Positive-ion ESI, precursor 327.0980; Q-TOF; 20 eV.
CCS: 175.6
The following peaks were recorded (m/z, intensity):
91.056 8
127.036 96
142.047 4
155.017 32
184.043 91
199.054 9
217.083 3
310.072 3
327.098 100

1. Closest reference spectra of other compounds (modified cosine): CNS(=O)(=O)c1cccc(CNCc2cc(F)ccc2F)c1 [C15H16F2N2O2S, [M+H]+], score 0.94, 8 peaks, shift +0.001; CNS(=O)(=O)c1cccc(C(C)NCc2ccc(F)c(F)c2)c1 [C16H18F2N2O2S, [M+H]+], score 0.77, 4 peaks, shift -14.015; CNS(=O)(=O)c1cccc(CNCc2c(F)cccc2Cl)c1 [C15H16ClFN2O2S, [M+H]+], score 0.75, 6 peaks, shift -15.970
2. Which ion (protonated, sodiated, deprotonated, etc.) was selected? [M+H]+
3. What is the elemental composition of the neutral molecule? C15H16F2N2O2S
4. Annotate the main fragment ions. 199.054 C8H11N2O2S+; 184.043 C8H10NO2S+; 155.017 C7H7O2S+; 142.047 C7H6F2N+; 127.036 C7H5F2+
5. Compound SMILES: CNS(=O)(=O)c1cccc(CNCc2c(F)cccc2F)c1
